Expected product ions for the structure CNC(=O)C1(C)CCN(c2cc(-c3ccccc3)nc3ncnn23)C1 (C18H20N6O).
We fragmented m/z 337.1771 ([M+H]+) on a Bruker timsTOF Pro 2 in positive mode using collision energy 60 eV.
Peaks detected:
| m/z | rel. int. |
|---|---|
| 278.1410 | 7 |
| 224.0936 | 100 |
| 212.0942 | 10 |
| 195.1029 | 8 |
| 195.0675 | 7 |
| 194.0972 | 6 |
| 182.0718 | 8 |
| 171.0679 | 23 |
| 170.0719 | 10 |
| 169.0657 | 11 |
| 155.0609 | 7 |
| 128.0498 | 54 |
